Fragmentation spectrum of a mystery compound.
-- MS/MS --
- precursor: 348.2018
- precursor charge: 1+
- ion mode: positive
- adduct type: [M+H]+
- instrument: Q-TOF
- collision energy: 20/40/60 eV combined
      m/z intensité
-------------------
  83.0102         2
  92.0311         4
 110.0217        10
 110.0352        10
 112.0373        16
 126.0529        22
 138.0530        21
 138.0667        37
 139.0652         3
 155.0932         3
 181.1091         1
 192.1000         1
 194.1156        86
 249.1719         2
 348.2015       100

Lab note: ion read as [M+H]+, so M = 348.2018 - 1.0073 = 347.1945 Da.
Of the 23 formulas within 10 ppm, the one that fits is C15H24F3N5O (+3.5 ppm, RDBE 5).
Main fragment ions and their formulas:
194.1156 C9H15F3N+, loss of C6H10N4O
155.0932 C6H11N4O+, loss of C9H14F3N
138.0667 C6H8N3O+, loss of C9H17F3N2
138.0530 C5H7F3N+, loss of C10H18N4O
126.0529 C4H7F3N+, loss of C11H18N4O
112.0373 C3H5F3N+, loss of C12H20N4O
110.0352 C4H4N3O+, loss of C11H21F3N2
110.0217 C3H3F3N+, loss of C12H22N4O
92.0311 C3H4F2N+, loss of C12H21FN4O
Putative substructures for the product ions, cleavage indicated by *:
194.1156 *C(C)C1CCN(CC(F)(F)F)CC1
155.0932 *NC(=O)c1nn(CC)nc1C
138.0667 *C(=O)c1nn(CC)nc1C
110.0352 *C(=O)c1nn(*)nc1C
The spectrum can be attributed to 2-ethyl-5-methyl-N-{1-[1-(2,2,2-trifluoroethyl)piperidin-4-yl]ethyl}-2H-1,2,3-triazole-4-carboxamide, C15H24F3N5O, CCn1nc(C)c(C(=O)NC(C)C2CCN(CC(F)(F)F)CC2)n1.
